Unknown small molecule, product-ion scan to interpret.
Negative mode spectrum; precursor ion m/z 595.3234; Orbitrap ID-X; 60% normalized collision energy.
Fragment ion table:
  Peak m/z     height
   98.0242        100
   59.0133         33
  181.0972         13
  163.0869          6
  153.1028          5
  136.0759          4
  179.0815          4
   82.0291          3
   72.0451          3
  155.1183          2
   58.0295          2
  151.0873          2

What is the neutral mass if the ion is [M+Cl]-? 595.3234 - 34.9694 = 560.3540 Da.
91 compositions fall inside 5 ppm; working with C25H48N6O8 (+1.1 ppm; RDBE 5).
Main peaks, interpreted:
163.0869 C9H11N2O-, loss of C16H37ClN4O7
153.1028 C8H13N2O-, loss of C17H35ClN4O7
98.0242 C4H4NO2-, loss of C21H44ClN5O6
59.0133 C2H3O2-, loss of C23H45ClN6O6
Putative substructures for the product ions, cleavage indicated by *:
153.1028 *CCC(=O)N(*)CCCCCN
The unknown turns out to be deferoxamine; its formula is C25H48N6O8 and its SMILES is CC(=O)N(O)CCCCCNC(=O)CCC(=O)N(O)CCCCCNC(=O)CCC(=O)N(O)CCCCCN.
How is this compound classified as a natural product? Fatty acids; Fatty amides
Which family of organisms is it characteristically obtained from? Streptomycetaceae
